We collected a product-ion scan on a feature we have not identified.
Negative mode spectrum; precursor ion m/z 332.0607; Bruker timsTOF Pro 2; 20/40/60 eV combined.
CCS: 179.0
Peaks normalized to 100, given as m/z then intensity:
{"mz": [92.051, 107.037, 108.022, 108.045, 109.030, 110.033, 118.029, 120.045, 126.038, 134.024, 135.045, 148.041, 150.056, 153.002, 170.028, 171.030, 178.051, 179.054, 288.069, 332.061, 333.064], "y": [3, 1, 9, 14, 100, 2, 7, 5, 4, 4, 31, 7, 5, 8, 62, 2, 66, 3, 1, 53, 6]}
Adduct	[M-H]-
Formula	C16H15NO5S
Smiles	C(=O)(O)CC(NC(=O)C1COc2ccccc2O1)c1cccs1
Name	3-[(2,3-dihydro-1,4-benzodioxin-2-yl)formamido]-3-(thiophen-2-yl)propanoic acid
